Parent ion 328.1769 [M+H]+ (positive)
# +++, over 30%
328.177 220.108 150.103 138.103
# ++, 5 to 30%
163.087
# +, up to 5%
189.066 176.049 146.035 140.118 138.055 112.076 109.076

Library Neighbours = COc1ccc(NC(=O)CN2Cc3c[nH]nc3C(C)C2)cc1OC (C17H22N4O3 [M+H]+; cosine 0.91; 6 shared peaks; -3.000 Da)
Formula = C17H21N5O2
Fragments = 220.108 C11H14N3O2+, 150.103 C8H12N3+, 138.103 C7H12N3+
Groups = amide; tertiary amine; benzene ring; pyrazole
Smiles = CC(=O)Nc1cccc(NC(=O)CN2Cc3cn[nH]c3C(C)C2)c1
Instrument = Orbitrap ID-X
Collision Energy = NCE 20
